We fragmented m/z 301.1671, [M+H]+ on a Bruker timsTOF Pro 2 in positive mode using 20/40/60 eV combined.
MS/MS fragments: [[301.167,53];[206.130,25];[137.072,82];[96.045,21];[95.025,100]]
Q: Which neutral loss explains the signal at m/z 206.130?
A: C5H5NO
Q: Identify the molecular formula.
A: C16H20N4O2
Q: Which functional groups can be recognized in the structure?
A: amide; pyridine; pyrrolidine; pyrazole
Q: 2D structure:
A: c1(OC2CCN(C(=O)c3ccn(C(C)C)n3)C2)cccnc1
